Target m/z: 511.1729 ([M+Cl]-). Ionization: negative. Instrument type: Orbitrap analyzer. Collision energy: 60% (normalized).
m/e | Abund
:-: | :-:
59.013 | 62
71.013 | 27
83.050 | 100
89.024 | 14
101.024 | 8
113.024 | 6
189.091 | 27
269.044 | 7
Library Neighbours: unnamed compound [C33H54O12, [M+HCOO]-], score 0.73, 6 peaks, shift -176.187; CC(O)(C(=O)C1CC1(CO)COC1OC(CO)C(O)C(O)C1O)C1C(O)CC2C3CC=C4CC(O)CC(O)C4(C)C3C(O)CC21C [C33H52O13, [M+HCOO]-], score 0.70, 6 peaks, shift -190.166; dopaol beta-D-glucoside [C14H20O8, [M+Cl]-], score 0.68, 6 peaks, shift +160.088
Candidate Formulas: C18H28F3N8O2P (+2.1 ppm), C25H32O9 (-2.4 ppm), C16H26F2N10O5 (-4.4 ppm), C15H35ClFN8O2PS (+4.4 ppm); 119 CHNOPSFCl formulas within 5 ppm
Formula: C25H32O9
Fragments: 189.091 C12H13O2-; 113.024 C5H5O3-; 101.024 C4H5O3-; 89.024 C3H5O3-; 83.050 C5H7O-; 71.013 C3H3O2-; 59.013 C2H3O2-
Diagnostic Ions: 113.024 = hexuronic-acid or hexose ring fragment, 59.013 = acetate or sugar cross-ring ion
Class: Linear diarylheptanoids
Np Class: Shikimates and Phenylpropanoids > Diarylheptanoids
Groups: ketone, phenol, alcohol, glycoside, benzene ring
Smiles: O=C(CCc1ccc(O)cc1)CC(CCc1ccc(O)cc1)OC1OC(CO)C(O)C(O)C1O
Name: 1,7-bis(4-hydroxyphenyl)-5-[(2R,3R,4S,5S,6R)-3,4,5-trihydroxy-6-(hydroxymethyl)oxan-2-yl]oxyheptan-3-one
